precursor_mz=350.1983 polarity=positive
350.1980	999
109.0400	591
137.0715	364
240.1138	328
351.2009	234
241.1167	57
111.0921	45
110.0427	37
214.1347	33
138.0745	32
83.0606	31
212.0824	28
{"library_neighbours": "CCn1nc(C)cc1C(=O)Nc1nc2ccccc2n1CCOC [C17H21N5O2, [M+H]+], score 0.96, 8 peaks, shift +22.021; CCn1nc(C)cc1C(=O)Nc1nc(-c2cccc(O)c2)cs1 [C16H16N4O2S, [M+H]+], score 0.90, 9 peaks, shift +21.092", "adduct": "[M+H]+", "candidate_formulas": "C20H23N5O (+2.2 ppm), C15H29FN3O3P (-5.8 ppm), C17H33ClNO2P (-7.8 ppm), C14H27F4NO4 (+9.7 ppm); 29 CHNOPSFCl formulas within 10 ppm", "formula": "C20H23N5O", "rdbe": "12", "smiles": "CCn1nc(C)cc1C(=O)Nc1c(C)c(C2CC2)nn1-c1ccccc1", "instrument": "Bruker timsTOF Pro 2", "collision_energy": "20/40/60 eV combined", "ccs": "192.1"}
